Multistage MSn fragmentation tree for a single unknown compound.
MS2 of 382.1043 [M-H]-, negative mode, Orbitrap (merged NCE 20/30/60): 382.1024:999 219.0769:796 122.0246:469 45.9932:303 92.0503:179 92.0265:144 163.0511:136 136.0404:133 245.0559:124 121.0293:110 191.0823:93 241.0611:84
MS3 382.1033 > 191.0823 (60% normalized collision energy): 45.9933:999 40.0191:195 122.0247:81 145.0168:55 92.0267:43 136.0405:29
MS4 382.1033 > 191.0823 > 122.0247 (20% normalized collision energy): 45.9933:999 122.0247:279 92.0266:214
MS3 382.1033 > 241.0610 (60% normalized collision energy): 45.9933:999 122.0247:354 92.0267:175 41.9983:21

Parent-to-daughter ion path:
C19H16N3O6- -(C9H5NO4)-> C10H11N2O2- -(C4H7N)-> C6H4NO2-
C19H16N3O6- -(C6H7NO3)-> C13H9N2O3-
Question: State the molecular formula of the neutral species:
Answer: C19H17N3O6
Question: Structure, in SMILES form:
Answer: O=C(O)c1ccccc1NC(=O)C1CCCN1C(=O)c1ccc([N+](=O)[O-])cc1
